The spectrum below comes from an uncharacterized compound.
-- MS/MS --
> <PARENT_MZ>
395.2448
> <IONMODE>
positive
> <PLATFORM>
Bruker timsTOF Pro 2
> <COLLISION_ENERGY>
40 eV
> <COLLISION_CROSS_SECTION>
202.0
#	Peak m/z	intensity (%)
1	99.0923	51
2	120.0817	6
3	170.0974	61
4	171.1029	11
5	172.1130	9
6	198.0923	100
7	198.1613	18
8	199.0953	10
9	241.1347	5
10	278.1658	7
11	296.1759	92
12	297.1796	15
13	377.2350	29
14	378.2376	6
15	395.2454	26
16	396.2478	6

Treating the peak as [M+H]+ leaves a neutral of 395.2448 - 1.0073 = 394.2375 Da.
45 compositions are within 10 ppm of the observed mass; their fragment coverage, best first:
C23H30N4O2 +1.6 ppm, 89%
C16H27FN10O +5.6 ppm, 89%
C18H31ClN8 +3.8 ppm, 55%
C19H26N10 +8.5 ppm, 53%
C21H29F3N4 +7.8 ppm, 51%
Candidate C23H30N4O2 preferred (+1.6 ppm, RDBE 11); candidates such as C16H27FN10O achieve the same coverage only with more heteroatom kinds.
Product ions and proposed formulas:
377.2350 C23H29N4O+, loss of water (H2O)
296.1759 C18H22N3O+, loss of C5H9NO
198.0923 C13H12NO+, loss of C10H19N3O
170.0974 C12H12N+, loss of C11H19N3O2
99.0923 C5H11N2+, loss of C18H20N2O2
Pieces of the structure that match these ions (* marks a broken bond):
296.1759 *CN1CCN(C(=O)Cc2c(C)nc3ccccc3c2C)CC1
198.0923 *C(=O)Cc1c(C)nc2ccccc2c1C
170.0974 *Cc1c(C)nc2ccccc2c1C
99.0923 *CN1CCN(*)CC1
The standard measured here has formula C23H30N4O2 and structure Cc1nc2ccccc2c(C)c1CC(=O)N1CCN(CC(=O)N2CCCC2)CC1.
